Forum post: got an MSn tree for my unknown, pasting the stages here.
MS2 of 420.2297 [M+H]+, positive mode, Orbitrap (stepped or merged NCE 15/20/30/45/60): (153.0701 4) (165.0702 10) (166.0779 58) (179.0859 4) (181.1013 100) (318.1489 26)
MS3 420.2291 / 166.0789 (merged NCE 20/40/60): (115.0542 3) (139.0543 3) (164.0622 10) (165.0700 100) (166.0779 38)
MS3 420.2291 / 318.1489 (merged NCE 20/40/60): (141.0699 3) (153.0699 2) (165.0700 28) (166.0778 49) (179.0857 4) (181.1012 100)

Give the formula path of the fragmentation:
C25H30N3O3+, minus C12H20N3O3 gives C13H10+
C25H30N3O3+, minus C4H10N2O gives C21H20NO2+
Question: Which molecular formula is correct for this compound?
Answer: C25H29N3O3
Question: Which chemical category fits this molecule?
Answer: Benzenoids > Benzene and substituted derivatives > Biphenyls and derivatives
Question: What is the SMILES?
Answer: COc1nc(OCc2cccc(-c3ccccc3)c2C)ccc1CNCCNC(C)=O
